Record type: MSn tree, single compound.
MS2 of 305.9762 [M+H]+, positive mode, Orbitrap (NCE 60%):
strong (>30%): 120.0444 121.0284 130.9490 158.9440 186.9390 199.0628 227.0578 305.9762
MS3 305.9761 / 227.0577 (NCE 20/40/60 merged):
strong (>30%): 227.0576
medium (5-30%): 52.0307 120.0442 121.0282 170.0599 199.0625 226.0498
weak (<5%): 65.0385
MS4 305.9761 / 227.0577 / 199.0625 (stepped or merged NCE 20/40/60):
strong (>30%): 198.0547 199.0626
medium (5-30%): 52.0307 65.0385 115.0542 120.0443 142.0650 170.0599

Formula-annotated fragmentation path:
C13H9BrNO3+, minus Br gives C13H9NO3+, minus CO gives C12H9NO2+
- Formula: C13H8BrNO3
- Structure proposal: c1(-c2ccc(O)cc2)nc2cc(O)cc(Br)c2o1
